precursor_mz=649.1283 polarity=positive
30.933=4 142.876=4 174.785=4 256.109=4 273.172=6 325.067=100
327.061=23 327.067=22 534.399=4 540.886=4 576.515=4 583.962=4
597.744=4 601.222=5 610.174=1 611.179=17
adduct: [2M+H]+
neutral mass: 324.0602
formula: C14H16N2O3S2
precursor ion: C28H33N4O6S4+
instrument: Bruker timsTOF Pro 2
collision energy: 20 eV
ccs: 225.0
